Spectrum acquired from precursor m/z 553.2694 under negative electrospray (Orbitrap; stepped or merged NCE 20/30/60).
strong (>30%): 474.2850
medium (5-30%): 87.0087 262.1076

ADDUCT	[M+Cl]-
CANDIDATE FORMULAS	C28H42N2O7 (+1.5 ppm), C27H37F3N6O (+3.7 ppm), C26H45ClF2N4S (-4.2 ppm), C29H43FN2O3S (+4.2 ppm); 92 CHNOPSFCl formulas within 5 ppm
FORMULA	C28H42N2O7
FRAGMENTS	474.2850 C27H40NO6-
CLASS	Phenylpropanoids and polyketides / Macrolactams
SMILES	COC1CCC=C(C)C(=O)Nc2cc(O)cc(c2)CC(C)CC(OC)C(O)C(C)C=C(C)C1OC(N)=O
MAIN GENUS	Streptomyces
